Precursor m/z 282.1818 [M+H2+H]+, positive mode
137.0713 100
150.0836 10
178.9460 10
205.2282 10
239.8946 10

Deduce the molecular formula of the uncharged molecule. C14H21N3O3
Label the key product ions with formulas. 137.0713 C7H9N2O+
Q: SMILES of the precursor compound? CCc1nn(C)cc1C(=O)N1CCOC2(CCOC2)C1
Instrument: Bruker timsTOF Pro 2
Energy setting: 40 eV
Collision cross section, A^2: 165.2
